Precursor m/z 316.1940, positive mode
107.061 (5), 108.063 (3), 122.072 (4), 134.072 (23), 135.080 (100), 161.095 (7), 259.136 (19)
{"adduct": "[M+H]+", "formula": "C17H22FN5", "fragments": "259.136 C14H16FN4+; 135.080 C7H9N3+; 134.072 C7H8N3+", "groups": "tertiary amine; aniline nitrogen; benzene ring; piperazine; pyrimidine; aryl fluoride", "smiles": "Cc1ccc(F)c(NCc2cnc(N3CCN(C)CC3)nc2)c1", "instrument": "Bruker timsTOF Pro 2", "collision_energy": "40 eV", "ccs": "186.0"}
